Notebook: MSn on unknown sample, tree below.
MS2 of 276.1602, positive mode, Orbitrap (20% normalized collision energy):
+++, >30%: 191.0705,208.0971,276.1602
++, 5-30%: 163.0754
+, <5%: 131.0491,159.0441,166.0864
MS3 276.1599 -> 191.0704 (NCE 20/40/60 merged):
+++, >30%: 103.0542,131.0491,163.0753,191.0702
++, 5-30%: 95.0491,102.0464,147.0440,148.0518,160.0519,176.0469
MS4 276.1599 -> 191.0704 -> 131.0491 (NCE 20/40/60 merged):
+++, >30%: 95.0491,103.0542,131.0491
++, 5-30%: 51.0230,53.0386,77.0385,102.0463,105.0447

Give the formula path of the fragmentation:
C16H22NO3+ -(C5H11N)-> C11H11O3+ -(C2H4O2)-> C9H7O+
Question: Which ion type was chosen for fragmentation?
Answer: [M+H]+
Question: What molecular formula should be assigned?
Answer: C16H21NO3
Question: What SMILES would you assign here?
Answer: COc1ccc(C2CNC(=O)C2)cc1OC1CCCC1
Question: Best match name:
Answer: Rolipram
